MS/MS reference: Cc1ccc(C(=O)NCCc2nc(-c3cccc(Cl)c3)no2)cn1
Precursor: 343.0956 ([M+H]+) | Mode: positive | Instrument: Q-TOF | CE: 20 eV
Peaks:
92.049|4 C6H6N+
120.045|100 C7H6NO+
137.071|19 C7H9N2O+
149.072|5 C8H9N2O+
191.081|5
207.033|13 C10H8ClN2O+
343.096|74 C17H16ClN4O2+
CCS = 175.9
